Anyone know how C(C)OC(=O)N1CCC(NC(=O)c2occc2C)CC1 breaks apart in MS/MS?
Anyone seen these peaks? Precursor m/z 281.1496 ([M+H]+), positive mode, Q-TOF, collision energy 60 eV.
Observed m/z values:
M/Z | 109.029 | 84.082 | 81.034
INTENSITY | 999 | 127 | 58
annotation | C6H5O2+ | C5H10N+ | C5H5O+
